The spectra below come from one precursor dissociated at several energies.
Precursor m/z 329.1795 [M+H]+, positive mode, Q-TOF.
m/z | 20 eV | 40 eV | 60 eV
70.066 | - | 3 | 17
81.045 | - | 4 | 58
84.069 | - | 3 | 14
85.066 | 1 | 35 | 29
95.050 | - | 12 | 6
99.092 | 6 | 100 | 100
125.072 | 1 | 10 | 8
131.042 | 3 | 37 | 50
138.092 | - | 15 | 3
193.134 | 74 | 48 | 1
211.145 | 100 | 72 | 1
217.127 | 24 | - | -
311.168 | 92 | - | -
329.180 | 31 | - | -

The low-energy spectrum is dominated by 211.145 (C11H19N2O2+), the high-energy spectrum by 99.092 (C5H11N2+).
- Molecular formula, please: C15H22F2N4O2
- Which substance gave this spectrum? 2-cyclopropyl-1-(4-{[1-(difluoromethyl)-1H-imidazol-2-yl]methyl}piperazin-1-yl)-2-hydroxypropan-1-one
- Candidate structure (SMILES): CC(O)(C(=O)N1CCN(Cc2nccn2C(F)F)CC1)C1CC1
